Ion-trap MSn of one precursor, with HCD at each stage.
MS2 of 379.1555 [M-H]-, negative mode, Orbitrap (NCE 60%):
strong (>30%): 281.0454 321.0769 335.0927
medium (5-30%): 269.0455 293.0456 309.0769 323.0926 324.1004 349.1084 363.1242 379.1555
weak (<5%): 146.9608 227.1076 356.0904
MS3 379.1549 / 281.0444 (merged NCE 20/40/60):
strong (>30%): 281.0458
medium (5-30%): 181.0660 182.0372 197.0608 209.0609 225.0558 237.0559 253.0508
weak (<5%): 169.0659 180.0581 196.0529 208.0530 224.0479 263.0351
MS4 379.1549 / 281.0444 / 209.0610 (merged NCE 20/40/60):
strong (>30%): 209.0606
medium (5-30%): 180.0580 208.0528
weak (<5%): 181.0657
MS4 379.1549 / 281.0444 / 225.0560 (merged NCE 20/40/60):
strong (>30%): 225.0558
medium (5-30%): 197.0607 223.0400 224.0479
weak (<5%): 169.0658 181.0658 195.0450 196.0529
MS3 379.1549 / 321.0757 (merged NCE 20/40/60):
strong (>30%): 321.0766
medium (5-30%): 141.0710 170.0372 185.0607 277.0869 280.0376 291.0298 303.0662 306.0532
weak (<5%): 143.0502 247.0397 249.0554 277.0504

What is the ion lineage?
C23H23O5-, minus C4H10 gives C19H13O5-
Q: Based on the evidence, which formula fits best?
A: C23H24O5
Q: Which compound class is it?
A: Organoheterocyclic compounds / Benzopyrans
Q: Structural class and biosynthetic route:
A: Shikimates and Phenylpropanoids > Xanthones
Q: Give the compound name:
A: 8-Desoxygartanin
Q: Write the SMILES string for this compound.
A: Oc1c(CC=C(C)C)c(O)c(CC=C(C)C)c2oc3c(O)cccc3c(=O)c12
